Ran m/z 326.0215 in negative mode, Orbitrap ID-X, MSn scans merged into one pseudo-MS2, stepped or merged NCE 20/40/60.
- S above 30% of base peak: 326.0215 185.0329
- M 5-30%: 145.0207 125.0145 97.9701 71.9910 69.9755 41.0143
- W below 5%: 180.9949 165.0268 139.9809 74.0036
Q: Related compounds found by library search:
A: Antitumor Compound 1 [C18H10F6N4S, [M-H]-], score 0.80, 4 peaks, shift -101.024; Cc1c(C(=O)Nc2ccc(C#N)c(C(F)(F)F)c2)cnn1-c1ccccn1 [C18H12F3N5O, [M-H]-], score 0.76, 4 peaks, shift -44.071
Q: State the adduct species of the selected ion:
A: [M-H]-
Q: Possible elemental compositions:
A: C13H8F3N3O2S (-0.5 ppm), C8H11F5NO5P (-2.2 ppm), C21H4F3N (-2.5 ppm), C12H7F2N3O6 (-4.6 ppm); 45 CHNOPSFCl formulas within 5 ppm
Q: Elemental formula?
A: C13H8F3N3O2S
Q: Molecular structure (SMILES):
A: n1c(Nc2cccc(C(F)(F)F)c2)sc2c(=O)cc(O)[nH]c12
